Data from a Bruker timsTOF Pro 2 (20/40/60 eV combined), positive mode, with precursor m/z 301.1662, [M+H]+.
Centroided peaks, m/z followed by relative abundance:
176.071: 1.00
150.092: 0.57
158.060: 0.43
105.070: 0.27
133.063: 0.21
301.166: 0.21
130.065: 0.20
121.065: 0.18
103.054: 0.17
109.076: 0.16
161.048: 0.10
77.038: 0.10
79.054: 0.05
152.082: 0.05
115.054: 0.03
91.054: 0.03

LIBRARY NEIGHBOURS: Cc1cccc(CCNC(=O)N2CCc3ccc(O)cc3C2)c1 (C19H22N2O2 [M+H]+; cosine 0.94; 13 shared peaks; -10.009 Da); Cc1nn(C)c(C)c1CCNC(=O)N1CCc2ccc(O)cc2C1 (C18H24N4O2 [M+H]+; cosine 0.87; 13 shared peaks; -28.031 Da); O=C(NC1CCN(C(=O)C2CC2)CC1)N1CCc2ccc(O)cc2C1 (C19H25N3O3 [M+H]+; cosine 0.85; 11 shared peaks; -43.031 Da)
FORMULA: C16H20N4O2
SMILES: C(Cc1cnn(C)c1)NC(=O)N1CCc2ccc(O)cc2C1
NAME: 7-hydroxy-N-[2-(1-methyl-1H-pyrazol-4-yl)ethyl]-1,2,3,4-tetrahydroisoquinoline-2-carboxamide
